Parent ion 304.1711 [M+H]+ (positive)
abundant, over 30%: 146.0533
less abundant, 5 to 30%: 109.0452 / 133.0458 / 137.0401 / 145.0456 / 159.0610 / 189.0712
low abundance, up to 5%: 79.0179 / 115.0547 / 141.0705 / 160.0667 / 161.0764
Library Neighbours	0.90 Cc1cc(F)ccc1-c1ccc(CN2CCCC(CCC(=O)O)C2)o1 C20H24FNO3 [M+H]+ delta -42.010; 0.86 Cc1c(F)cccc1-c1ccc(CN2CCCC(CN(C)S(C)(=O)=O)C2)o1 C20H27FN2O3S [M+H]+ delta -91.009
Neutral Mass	303.1635
Formula	C18H22FNO2
Fragments	189.0712 C12H10FO+; 161.0764 C11H10F+; 159.0610 C11H8F+; 146.0533 C10H7F+; 145.0456 C10H6F+; 133.0458 C9H6F+; 109.0452 C7H6F+
Groups	alcohol, tertiary amine, benzene ring, pyrrolidine, furan, aryl fluoride
Smiles	Cc1cc(F)ccc1-c1ccc(CN2CC(C)C(CO)C2)o1
Instrument	Bruker timsTOF Pro 2
Collision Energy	60 eV
Ccs	174.8
